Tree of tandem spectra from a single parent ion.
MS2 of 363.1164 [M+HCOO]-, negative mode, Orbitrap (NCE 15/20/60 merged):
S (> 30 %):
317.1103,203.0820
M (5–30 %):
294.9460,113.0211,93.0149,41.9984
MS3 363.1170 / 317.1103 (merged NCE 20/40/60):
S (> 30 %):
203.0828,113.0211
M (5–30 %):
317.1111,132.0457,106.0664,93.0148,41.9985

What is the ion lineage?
C18H17F2N2O4-, minus CH2O2 gives C17H15F2N2O2-
Formula: C17H16F2N2O2
Smiles: c1ccc(C(=O)Nc2cc(C(=O)NCC)ccc2C)c(F)c1F
